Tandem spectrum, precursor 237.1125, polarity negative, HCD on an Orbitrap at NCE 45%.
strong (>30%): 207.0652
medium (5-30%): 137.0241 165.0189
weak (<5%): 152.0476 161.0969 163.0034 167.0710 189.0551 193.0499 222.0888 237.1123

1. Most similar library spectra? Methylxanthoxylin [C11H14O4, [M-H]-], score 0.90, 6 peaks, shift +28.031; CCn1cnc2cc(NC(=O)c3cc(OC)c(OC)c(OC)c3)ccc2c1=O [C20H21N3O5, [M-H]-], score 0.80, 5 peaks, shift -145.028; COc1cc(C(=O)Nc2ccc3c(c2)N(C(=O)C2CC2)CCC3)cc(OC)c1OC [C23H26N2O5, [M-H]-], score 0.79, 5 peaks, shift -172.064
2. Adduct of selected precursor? [M-H]-
3. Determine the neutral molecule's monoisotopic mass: 238.1205
4. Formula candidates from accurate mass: C11H20F2OS (-2.2 ppm), C13H18O4 (-3.1 ppm), C6H15FN6O3 (+3.4 ppm); 6 CHNOPSFCl formulas within 5 ppm
5. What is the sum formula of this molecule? C13H18O4
6. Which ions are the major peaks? 207.0652 C11H11O4-; 167.0710 C9H11O3-; 165.0189 C8H5O4-; 152.0476 C8H8O3-; 137.0241 C7H5O3-
7. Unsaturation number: 5
8. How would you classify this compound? Organooxygen compounds / Carbonyl compounds
9. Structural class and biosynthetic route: Polyketides / Phloroglucinols / Acyl phloroglucinols
10. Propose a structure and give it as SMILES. C(C)CC(=O)c1c(OC)cc(O)c(CC)c1O
11. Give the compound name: Deoxyphomalone
12. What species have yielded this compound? Leptosphaeria etheridgei
